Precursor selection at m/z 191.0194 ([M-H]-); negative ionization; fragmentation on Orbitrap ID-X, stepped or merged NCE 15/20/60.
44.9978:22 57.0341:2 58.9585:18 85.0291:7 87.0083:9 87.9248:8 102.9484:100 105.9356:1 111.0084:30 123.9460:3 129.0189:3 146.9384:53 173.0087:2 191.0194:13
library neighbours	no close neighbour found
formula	C6H8O7
fragments	111.0084 C5H3O3-; 87.0083 C3H3O3-; 85.0291 C4H5O2-; 44.9978 CHO2-
class	Carboxylic acids and derivatives / Tricarboxylic acids and derivatives
smiles	O=C(O)CC(O)(CC(=O)O)C(=O)O
name	citric acid
